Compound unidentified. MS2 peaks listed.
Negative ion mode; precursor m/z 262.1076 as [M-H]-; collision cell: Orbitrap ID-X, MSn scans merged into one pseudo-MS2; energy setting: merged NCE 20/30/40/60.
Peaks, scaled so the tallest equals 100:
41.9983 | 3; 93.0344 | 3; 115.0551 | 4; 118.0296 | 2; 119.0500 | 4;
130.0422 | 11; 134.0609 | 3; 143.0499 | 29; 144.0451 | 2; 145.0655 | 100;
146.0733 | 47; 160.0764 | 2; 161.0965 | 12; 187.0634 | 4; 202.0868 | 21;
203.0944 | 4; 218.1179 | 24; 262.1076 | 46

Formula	C14H17NO4
Groups	carboxylic acid; lactam; methoxy; benzene ring
Smiles	N1(C)C(=O)CCC(C(=O)O)C1c1ccc(OC)cc1
Name	2-(4-methoxyphenyl)-1-methyl-6-oxopiperidine-3-carboxylic acid
